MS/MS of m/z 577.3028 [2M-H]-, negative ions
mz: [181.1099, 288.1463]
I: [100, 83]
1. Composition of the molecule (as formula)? C14H19N5O2
2. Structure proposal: Cc1c[nH]cc1C(=O)N(C)CC1OCCC1c1ncn[nH]1
3. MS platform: Bruker timsTOF Pro 2
4. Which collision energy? 20/40/60 eV combined
5. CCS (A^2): 233.5
